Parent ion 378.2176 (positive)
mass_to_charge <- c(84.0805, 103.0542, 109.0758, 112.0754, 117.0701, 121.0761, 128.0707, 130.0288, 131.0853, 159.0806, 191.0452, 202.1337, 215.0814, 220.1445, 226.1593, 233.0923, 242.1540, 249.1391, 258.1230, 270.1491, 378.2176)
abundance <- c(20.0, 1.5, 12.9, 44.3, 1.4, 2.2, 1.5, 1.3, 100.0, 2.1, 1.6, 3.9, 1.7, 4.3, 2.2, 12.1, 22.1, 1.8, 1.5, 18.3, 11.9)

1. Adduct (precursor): [M+H]+
2. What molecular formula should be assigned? C23H27N3O2
3. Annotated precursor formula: C23H28N3O2+
4. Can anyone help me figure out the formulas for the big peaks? 270.1491 C17H20NO2+; 242.1540 C16H20NO+; 220.1445 C12H18N3O+; 202.1337 C12H16N3+; 131.0853 C10H11+; 112.0754 C6H10NO+; 109.0758 C6H9N2+; 84.0805 C5H10N+
5. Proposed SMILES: Cc1ccc(NC(=O)C2CCCN(C(=O)C3(c4ccccc4)CCC3)C2)nc1
6. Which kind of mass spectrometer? Orbitrap ID-X
7. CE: 30% (normalized)
